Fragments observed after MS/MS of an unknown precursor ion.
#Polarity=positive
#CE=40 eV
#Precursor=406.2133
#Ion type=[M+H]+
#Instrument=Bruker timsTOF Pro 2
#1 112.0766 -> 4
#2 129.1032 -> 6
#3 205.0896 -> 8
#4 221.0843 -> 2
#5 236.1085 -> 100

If [M+H]+ is correct, the neutral compound is 406.2133 - 1.0073 = 405.2060 Da.
Even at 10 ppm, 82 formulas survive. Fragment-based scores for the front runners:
C17H27N9OS +0.2 ppm, 98%
C24H27N3O3 +1.9 ppm, 100%
C16H28F5N3O3 +2.3 ppm, 98%
C18H28N7O2P +4.5 ppm, 98%
Fragment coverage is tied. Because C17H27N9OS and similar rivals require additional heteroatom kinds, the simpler C24H27N3O3 is chosen (+1.9 ppm; RDBE 13).
Explained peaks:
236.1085 C16H14NO+, loss of C8H14N2O2
205.0896 C15H11N+, loss of C9H17N2O3
129.1032 C6H13N2O+, loss of C18H15NO2
112.0766 C6H10NO+, loss of C18H18N2O2
Thus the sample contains 1-{3-[2-(4-methoxyphenyl)-1H-indol-3-yl]propanoyl}piperidine-3-carboxamide (C24H27N3O3), drawn as COc1ccc(-c2[nH]c3ccccc3c2CCC(=O)N2CCCC(C(N)=O)C2)cc1.
